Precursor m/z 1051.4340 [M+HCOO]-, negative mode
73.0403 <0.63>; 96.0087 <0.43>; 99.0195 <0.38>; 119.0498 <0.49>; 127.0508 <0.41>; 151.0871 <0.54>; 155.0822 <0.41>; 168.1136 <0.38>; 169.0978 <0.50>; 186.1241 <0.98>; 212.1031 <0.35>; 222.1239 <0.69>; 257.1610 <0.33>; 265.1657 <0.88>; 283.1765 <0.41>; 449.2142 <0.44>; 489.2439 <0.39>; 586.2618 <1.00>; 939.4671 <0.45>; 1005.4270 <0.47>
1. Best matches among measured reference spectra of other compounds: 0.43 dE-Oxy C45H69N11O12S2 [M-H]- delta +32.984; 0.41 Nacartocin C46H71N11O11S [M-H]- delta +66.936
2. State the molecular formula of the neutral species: C43H66N12O12S2
3. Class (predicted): Amino acids, peptides, and analogues
4. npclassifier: Amino acids and Peptides / Oligopeptides
5. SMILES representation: C(c1ccc(O)cc1)C1NC(=O)C(N)CSSCC(C(=O)N2CCCC2C(=O)NC(CC(C)C)C(=O)NCC(N)=O)NC(=O)C(CC(N)=O)NC(=O)C(CCC(N)=O)NC(=O)C(C(C)CC)NC1=O
6. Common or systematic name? oxystin
7. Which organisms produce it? Oxystelma esculentum
8. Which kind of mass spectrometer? Orbitrap ID-X
9. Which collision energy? merged NCE 15/20/60
